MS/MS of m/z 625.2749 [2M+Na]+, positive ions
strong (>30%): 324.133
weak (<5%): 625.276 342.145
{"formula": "C16H19N3O3", "instrument": "Bruker timsTOF Pro 2", "collision_energy": "stepped 20/40/60 eV", "ccs": "261.4"}
